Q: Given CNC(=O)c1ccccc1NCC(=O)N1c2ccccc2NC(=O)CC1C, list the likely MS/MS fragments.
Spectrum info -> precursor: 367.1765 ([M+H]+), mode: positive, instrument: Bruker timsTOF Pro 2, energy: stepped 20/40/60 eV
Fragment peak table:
132.045 ... 229 C8H6NO+
145.077 ... 223 C9H9N2+
147.056 ... 129 C8H7N2O+
158.048 ... 53 C9H6N2O+
159.092 ... 74 C10H11N2+
163.087 ... 172 C9H11N2O+
172.064 ... 53 C10H8N2O+
185.035 ... 65 C10H5N2O2+
200.059 ... 182 C11H8N2O2+
215.082 ... 999 C12H11N2O2+
336.134 ... 312 C19H18N3O3+
367.177 ... 147 C20H23N4O3+
